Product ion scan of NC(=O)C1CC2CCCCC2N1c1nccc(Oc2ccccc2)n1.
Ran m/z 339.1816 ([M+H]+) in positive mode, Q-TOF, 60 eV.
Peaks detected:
171.0559 100 C10H7N2O+
81.0702 86 C6H9+
79.0544 78 C6H7+
77.0387 34 C6H5+
214.0978 33 C12H12N3O+
200.0821 32 C11H10N3O+
252.1135 26 C15H14N3O+
188.0821 21 C10H10N3O+
91.0547 16 C7H7+
145.0769 14 C9H9N2+
212.0827 13 C12H10N3O+
226.0972 13 C13H12N3O+
131.0609 10
119.0613 9 C7H7N2+
294.1604 9 C18H20N3O+
